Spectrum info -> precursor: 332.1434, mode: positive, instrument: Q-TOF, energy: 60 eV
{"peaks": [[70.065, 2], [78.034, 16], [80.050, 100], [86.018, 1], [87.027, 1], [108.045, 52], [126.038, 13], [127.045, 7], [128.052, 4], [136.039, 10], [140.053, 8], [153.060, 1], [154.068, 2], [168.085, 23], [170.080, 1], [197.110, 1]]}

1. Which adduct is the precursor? [M+H]+
2. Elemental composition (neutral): C17H21N3O2S
3. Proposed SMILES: Cc1nc(C2CCCN(C(=O)Cn3ccccc3=O)C2)sc1C
